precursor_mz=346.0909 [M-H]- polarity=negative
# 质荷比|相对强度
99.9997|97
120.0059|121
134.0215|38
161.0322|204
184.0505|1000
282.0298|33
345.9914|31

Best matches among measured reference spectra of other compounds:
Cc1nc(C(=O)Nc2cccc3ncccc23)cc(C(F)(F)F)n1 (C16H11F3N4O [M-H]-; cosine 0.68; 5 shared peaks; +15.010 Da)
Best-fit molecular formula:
C16H12F3N5O
What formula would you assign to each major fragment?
184.0505 C10H6N3O-, 161.0322 C6H4F3N2-
Suggested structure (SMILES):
c1(C(=O)Nc2cccc(-c3ccn[nH]3)c2)cc(C(F)(F)F)nc(C)n1
Instrument:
Orbitrap ID-X
Energy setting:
NCE 45
